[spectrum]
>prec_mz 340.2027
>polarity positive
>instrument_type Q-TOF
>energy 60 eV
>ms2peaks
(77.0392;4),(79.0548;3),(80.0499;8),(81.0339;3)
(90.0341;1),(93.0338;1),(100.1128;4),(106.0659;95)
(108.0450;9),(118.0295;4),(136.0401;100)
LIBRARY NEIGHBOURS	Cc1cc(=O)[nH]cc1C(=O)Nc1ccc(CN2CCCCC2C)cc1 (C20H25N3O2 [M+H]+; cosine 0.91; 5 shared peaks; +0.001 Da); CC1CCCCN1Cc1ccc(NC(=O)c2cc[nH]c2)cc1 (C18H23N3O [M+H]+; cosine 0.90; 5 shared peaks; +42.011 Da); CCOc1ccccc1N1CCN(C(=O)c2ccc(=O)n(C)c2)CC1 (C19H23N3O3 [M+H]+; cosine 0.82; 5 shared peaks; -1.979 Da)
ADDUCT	[M+H]+
CANDIDATE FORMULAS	C20H25N3O2 (+2.2 ppm), C12H29N5O4S (+4.1 ppm), C15H31FNO4P (-6.0 ppm); 29 CHNOPSFCl formulas within 10 ppm
FORMULA	C20H25N3O2
PRECURSOR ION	C20H26N3O2+
FRAGMENTS	136.0401 C7H6NO2+; 108.0450 C6H6NO+; 106.0659 C7H8N+; 100.1128 C6H14N+; 80.0499 C5H6N+
SMILES	C(=O)(Nc1ccc(CN2CCCCCC2)cc1)c1c[nH]c(=O)cc1C
